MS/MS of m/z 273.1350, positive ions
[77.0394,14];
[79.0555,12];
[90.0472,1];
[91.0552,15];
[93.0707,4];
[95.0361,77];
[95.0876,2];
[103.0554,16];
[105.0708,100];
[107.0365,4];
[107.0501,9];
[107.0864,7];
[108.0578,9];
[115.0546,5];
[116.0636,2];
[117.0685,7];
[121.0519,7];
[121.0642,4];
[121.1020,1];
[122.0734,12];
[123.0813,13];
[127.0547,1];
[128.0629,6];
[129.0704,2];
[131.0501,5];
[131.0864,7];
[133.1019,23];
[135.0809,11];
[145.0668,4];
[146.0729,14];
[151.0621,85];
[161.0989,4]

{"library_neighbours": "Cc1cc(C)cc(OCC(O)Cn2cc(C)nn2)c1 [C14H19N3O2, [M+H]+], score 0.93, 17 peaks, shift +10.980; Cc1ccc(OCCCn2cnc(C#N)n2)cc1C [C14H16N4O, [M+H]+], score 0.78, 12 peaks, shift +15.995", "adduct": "[M+H]+", "neutral_mass": "272.1273", "formula": "C14H16N4O2", "fragments": "151.0621 C6H7N4O+, 105.0708 C8H9+, 95.0361 C3H3N4+", "diagnostic_ions": "77.0394 = phenyl", "smiles": "Cc1cc(C)cc(OCC(O)Cn2cnc(C#N)n2)c1", "instrument": "Bruker timsTOF Pro 2", "collision_energy": "40 eV", "ccs": "167.2"}
